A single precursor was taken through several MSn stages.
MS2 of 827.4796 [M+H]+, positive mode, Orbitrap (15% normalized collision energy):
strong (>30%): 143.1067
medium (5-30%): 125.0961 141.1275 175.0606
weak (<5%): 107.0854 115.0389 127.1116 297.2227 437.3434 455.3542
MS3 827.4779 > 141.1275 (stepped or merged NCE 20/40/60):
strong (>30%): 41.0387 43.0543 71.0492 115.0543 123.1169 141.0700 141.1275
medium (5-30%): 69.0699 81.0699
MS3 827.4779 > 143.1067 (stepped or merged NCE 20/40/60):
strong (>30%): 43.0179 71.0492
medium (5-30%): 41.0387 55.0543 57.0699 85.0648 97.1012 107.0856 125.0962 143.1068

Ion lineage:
C43H71O15+ -(C34H54O14)-> C9H17O+
C43H71O15+ -(C35H56O13)-> C8H15O2+
1. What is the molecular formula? C43H70O15
2. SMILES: O1C(C(C)(C)O)CCC1(C)C1C(O)CC2(C)C3CC(OC4OC(CO)C(O)C(O)C4O)C4C(C)(C)C(OC5OCC(O)C(OC(C)=O)C5O)CCC45CC35CCC12C
3. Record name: Isoastragaloside II
